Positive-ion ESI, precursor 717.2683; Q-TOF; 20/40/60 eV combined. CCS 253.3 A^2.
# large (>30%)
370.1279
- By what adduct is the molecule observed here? [2M+Na]+
- What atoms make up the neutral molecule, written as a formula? C19H17N5O2
